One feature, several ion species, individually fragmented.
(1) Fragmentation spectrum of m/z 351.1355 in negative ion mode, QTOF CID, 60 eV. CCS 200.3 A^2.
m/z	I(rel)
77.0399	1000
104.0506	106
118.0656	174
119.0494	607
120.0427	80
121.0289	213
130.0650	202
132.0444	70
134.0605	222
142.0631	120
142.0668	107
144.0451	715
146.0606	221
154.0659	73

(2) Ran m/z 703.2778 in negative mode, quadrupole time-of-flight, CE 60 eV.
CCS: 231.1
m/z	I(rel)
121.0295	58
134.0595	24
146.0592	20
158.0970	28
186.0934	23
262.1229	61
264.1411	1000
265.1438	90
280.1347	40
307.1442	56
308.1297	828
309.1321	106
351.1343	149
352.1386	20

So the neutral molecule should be 352.1428 from 351.1355 as [M-H]-, 352.1425 from 703.2778 as [2M-H]-.
1. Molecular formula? C20H20N2O4
2. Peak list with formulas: from the [2M-H]- precursor, 351.1343 C20H19N2O4-; 308.1297 C19H18NO3-; 264.1411 C18H18NO-; 262.1229 C18H16NO-; 121.0295 C7H5O2-
3. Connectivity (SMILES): NC(=O)C1(c2ccccc2)CCN(C(=O)c2ccc(C(=O)O)cc2)CC1
4. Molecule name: 4-(4-carbamoyl-4-phenylpiperidine-1-carbonyl)benzoic acid
